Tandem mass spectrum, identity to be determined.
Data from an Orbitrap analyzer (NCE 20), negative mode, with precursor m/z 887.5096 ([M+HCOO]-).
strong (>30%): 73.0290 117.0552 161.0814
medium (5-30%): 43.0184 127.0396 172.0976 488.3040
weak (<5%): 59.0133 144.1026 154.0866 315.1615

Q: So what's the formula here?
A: C43H74N2O14
Q: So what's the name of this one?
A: Spiramycin
Q: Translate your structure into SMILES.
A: COC1C(O)CC(=O)OC(C)CC=CC=CC(OC2CCC(N(C)C)C(C)O2)C(C)CC(CC=O)C1OC1OC(C)C(OC2CC(C)(O)C(O)C(C)O2)C(N(C)C)C1O
Q: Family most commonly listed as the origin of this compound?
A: Streptomycetaceae
